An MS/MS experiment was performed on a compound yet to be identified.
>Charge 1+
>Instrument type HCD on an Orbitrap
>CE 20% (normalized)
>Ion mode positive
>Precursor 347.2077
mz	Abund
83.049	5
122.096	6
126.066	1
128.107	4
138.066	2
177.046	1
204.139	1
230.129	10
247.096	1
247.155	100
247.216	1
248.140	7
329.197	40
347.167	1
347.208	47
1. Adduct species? [M+H]+
2. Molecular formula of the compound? C18H26N4O3
3. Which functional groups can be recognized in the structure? amide, methoxy, aniline nitrogen, pyrimidine
4. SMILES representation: COc1ccnc(NCC23CC(NC(=O)C4CC4C)(C2)C(C)(C)O3)n1
